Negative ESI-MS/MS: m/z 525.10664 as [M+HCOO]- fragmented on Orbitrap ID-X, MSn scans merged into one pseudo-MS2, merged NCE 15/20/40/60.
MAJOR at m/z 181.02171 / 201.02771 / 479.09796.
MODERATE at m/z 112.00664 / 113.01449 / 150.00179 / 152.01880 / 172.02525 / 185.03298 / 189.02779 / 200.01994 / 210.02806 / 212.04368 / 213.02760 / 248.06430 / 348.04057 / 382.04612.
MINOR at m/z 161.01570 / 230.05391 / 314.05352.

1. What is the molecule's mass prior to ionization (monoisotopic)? 480.1079
2. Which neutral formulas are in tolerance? C13H21ClF4N8O3S (+0.5 ppm), C21H19F3N4O4S (+1.1 ppm), C15H27ClFN2O10P (+1.8 ppm), C27H20F3O3P (-3.7 ppm), C35H13FN2 (+4.5 ppm); 226 CHNOPSFCl formulas within 5 ppm
3. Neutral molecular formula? C21H19F3N4O4S
4. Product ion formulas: 212.04368 C9H5F3N3-; 181.02171 C8H3F2N2O-; 150.00179 C7H4NOS-
5. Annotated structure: Cc1cc(CSc2ccccc2C(=O)NCCNc2ccc(C(F)(F)F)cc2[N+](=O)[O-])on1
